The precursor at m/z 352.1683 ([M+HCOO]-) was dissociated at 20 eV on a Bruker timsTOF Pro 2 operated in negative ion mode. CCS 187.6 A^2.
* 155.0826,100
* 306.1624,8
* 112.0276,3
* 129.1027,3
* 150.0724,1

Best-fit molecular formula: C16H22FN3O2
Losses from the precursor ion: CH2O2 (formic acid from the adduct) to 306.1624
Suggested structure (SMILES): CNC(=O)C(NC(=O)NC1CC1c1ccc(F)cc1)C(C)C
